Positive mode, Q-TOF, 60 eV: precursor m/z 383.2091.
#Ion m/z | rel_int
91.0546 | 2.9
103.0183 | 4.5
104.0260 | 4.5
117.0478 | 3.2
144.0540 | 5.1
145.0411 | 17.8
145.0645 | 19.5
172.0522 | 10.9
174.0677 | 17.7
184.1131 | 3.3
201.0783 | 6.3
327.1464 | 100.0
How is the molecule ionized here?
[M+H]+
Monoisotopic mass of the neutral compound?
382.2005
What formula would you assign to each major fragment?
327.1464 C17H19N4O3+; 201.0783 C10H9N4O+; 184.1131 C13H14N+; 174.0677 C9H8N3O+; 172.0522 C9H6N3O+; 144.0540 C8H6N3+; 103.0183 C7H3O+
Write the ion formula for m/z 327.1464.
C17H19N4O3+
Q: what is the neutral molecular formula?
C21H26N4O3
Sum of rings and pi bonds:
11
Predicted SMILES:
CC(C)(C)OC(=O)C12CCCC1CN(C(=O)c1ccc(-n3cnnc3)cc1)C2
